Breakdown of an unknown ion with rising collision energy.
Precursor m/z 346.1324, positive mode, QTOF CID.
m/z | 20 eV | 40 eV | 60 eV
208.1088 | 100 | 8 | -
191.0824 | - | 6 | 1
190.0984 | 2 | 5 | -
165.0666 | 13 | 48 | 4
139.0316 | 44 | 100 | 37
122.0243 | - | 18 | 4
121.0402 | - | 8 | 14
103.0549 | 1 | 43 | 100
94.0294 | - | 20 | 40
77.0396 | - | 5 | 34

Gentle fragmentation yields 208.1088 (C10H14N3O2+) as the main ion, while stronger fragmentation makes 103.0549 (C8H7+) the main ion.
Which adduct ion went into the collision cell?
[M+H]+
Give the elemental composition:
C18H20ClN3O2
Structure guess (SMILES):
CC(c1ccc(Cl)cc1)N1CCN(C(=O)c2cccc(=O)[nH]2)CC1
Name:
6-{4-[1-(4-chlorophenyl)ethyl]piperazine-1-carbonyl}-1,2-dihydropyridin-2-one
